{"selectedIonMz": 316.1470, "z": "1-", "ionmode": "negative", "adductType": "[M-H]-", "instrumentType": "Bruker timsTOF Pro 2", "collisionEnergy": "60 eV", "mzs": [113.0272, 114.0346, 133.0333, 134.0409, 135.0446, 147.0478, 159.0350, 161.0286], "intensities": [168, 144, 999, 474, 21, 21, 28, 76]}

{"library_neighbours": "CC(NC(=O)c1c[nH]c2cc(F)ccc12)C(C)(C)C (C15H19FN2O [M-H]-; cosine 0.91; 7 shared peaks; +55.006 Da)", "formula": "C17H20FN3O2", "groups": "amide, lactam, benzene ring, indole, aryl fluoride", "name": "4-(4-fluoro-1H-indole-2-carbonyl)-1-propyl-1,4-diazepan-2-one", "smiles": "CCCN1CCCN(C(=O)c2cc3c(F)cccc3[nH]2)CC1=O"}
